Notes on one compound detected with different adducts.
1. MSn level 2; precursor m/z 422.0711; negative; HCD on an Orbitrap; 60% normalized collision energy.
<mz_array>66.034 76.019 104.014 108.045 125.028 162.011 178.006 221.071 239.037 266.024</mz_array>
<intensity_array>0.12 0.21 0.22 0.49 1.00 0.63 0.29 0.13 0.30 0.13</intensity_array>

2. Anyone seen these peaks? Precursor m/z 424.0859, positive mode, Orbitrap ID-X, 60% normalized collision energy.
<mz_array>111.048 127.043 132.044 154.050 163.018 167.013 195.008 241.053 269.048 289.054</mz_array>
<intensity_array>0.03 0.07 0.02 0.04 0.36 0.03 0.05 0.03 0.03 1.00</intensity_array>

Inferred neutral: 423.0784 from 422.0711 as [M-H]-, 423.0786 from 424.0859 as [M+H]+
Formula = C22H15ClFN3O3
Fragments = from the [M+H]+ precursor, 289.054 C15H11ClFN2O+
Smiles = Cc1ccc(C(=O)Nc2ccc(Oc3ccnc4cc(Cl)ccc34)c(F)c2)c(=O)[nH]1
